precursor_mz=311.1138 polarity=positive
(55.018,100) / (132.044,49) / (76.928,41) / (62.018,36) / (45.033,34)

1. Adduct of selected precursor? [M+H]+
2. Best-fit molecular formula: C16H14N4O3
3. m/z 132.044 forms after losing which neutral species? C8H9N3O2
4. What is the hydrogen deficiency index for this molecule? 12
5. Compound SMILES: COCC(=O)Nc1ccccc1-c1nc(-c2cccnc2)no1
6. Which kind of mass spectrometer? Orbitrap ID-X
7. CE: 60% (normalized)
